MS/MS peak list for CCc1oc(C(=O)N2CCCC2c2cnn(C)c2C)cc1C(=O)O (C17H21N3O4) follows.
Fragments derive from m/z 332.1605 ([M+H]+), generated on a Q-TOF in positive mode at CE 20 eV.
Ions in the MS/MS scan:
{"mz": [149.108, 167.035, 218.082, 236.092, 314.151, 332.161],
 "relInt": [4, 70, 4, 61, 19, 100]}
